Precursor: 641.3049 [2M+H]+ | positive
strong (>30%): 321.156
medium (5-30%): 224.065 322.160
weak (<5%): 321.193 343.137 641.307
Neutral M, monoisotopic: 320.1485. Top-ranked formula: C15H20N4O4. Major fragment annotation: 321.156 C15H21N4O4+, 224.065 C9H10N3O4+. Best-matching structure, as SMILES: O=C(O)Cn1ccc(NC(=O)C2CC(=O)N(C3CCCC3)C2)n1. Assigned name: 2-[3-(1-cyclopentyl-5-oxopyrrolidine-3-amido)-1H-pyrazol-1-yl]acetic acid. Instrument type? Bruker timsTOF Pro 2. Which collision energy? 20 eV. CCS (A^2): 243.1.
